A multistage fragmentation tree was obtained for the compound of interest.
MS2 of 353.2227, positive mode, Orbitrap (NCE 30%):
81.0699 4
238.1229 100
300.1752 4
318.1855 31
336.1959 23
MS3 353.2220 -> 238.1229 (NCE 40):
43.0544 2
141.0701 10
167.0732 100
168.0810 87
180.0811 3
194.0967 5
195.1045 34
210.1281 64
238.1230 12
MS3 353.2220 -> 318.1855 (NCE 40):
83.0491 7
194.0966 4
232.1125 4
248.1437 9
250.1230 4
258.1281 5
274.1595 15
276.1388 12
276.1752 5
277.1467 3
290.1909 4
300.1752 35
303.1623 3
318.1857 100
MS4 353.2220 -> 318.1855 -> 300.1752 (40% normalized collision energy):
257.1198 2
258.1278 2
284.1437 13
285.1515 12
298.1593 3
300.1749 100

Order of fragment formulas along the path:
C22H29N2O2+ -(C6H13NO)-> C16H16NO+
C22H29N2O2+ -(H5NO)-> C22H24NO+ -(H2O)-> C22H22N+
{"adduct": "[M+H]+", "formula": "C22H28N2O2", "smiles": "CC(C)c1ccc(-c2ccc(NC3CCC(O)CC3)c(C(N)=O)c2)cc1", "name": "Grp94 Inhibitor-1"}
